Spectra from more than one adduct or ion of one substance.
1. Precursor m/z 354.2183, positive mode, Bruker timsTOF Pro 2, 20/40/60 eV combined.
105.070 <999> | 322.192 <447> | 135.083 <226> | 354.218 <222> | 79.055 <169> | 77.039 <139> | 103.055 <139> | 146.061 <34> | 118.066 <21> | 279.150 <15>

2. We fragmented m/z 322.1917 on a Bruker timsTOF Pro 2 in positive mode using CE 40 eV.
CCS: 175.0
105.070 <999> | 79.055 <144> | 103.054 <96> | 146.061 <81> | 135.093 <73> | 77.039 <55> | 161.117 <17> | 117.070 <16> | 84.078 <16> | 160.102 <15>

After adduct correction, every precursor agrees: 353.2110 from 354.2183 as [M+H]+; 353.2106 from 322.1917 as [M+H-CH3OH]+.
Question: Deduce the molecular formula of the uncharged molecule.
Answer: C21H27N3O2
Question: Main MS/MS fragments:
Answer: from the [M+H-CH3OH]+ precursor, 146.061 C9H8NO+; 135.093 C8H11N2+; 105.070 C8H9+; 103.054 C8H7+; 79.055 C6H7+
Question: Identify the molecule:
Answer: (4S,5R)-1-ethyl-4-[({[3-(methoxymethyl)phenyl]methyl}amino)methyl]-5-(pyridin-3-yl)pyrrolidin-2-one
Question: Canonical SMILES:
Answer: CCN1C(=O)CC(CNCc2cccc(COC)c2)C1c1cccnc1
